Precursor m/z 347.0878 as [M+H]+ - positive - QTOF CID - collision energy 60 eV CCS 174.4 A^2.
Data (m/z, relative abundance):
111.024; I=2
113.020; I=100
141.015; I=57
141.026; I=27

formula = C14H16F2N2O4S
groups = amide, sulfonamide, benzene ring, piperazine, aryl fluoride
smiles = O=C(c1ccc(F)c(F)c1)N1CCN(S(=O)(=O)C2COC2)CC1
name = 1-(3,4-difluorobenzoyl)-4-(oxetane-3-sulfonyl)piperazine
